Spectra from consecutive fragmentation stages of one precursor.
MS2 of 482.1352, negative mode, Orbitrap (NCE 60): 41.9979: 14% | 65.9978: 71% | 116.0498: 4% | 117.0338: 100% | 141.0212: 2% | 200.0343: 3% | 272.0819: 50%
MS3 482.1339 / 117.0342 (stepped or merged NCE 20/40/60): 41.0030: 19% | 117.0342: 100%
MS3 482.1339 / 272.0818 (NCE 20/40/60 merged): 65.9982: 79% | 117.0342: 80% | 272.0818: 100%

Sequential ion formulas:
C27H20N3O6-, minus C19H15N3O5 gives C8H5O-
C27H20N3O6-, minus C10H10O5 gives C17H10N3O-
{"adduct": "[M-H]-", "formula": "C27H21N3O6", "smiles": "COC(=O)c1ccc(C(=O)OC)c(NC(=O)c2c(-c3ccccc3)c(-c3ccccc3)n[nH]c2=O)c1"}
